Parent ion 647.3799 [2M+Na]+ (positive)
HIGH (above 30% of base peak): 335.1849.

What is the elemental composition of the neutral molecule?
C18H24N4O
Which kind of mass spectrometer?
Bruker timsTOF Pro 2
CE:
20 eV
CCS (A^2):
259.6
